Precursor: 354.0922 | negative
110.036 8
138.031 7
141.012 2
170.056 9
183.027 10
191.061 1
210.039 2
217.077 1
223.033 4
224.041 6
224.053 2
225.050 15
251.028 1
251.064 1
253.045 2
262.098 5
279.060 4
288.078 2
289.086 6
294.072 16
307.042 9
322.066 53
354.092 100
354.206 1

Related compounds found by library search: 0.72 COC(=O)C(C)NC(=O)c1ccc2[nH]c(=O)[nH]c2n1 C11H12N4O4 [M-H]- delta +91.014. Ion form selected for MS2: [M-H]-. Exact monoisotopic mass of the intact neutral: 355.0991. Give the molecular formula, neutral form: C18H17N3O3S. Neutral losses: CH4O (methanol) to 322.066. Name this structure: methyl N-methyl-N-({[4-(naphthalen-2-yl)-1,3-thiazol-2-yl]carbamoyl}methyl)carbamate. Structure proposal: COC(=O)N(C)CC(=O)Nc1nc(-c2ccc3ccccc3c2)cs1. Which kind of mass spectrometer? Bruker timsTOF Pro 2. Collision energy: 20/40/60 eV combined. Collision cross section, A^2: 192.6.
